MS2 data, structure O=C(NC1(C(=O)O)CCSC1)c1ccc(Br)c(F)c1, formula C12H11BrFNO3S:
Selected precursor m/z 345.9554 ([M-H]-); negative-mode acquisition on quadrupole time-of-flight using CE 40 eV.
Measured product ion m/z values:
5-30%: 240.9540
above 30% of base peak: 172.9405 [C6H3BrF-], 255.9778 [C10H8BrFNO-], 214.9514, 78.9184 [Br-]
